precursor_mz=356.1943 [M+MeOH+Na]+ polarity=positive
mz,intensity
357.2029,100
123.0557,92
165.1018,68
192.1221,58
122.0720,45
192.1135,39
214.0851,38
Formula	C17H23N3O2
Precursor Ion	C18H27N3NaO3+
Smiles	CCc1ccnc(C(=O)NC2CCN(C(=O)C3CC3)CC2)c1
Instrument	Bruker timsTOF Pro 2
Collision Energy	stepped 20/40/60 eV
Ccs	186.5
